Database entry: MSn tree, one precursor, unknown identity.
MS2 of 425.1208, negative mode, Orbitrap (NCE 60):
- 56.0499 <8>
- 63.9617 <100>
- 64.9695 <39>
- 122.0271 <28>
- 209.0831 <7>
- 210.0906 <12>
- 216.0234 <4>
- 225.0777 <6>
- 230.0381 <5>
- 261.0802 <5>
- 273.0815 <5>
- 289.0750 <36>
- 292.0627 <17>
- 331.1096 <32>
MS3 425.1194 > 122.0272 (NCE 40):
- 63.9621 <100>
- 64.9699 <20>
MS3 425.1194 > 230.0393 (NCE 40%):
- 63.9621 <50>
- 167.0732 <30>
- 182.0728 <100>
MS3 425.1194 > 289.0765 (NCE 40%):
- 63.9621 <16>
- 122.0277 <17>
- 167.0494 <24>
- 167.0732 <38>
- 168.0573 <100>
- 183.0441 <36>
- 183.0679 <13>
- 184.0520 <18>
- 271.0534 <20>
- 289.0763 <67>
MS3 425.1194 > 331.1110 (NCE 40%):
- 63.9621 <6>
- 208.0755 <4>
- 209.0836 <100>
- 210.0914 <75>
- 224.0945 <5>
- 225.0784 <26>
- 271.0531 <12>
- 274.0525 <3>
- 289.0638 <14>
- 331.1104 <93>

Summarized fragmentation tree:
C19H25N2O5S2- -(C16H17NO3S)-> C3H8NO2S-
C19H25N2O5S2- -(C4H10NO2S)-> C15H15NO3S-
Adduct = [M-H]-
Formula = C19H26N2O5S2
Name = N~2~,N~4~'-diisopropyl-4-methoxy[1,1'-biphenyl]-2,4'-disulfonamide
Smiles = COc1ccc(-c2ccc(S(=O)(=O)NC(C)C)cc2)c(S(=O)(=O)NC(C)C)c1
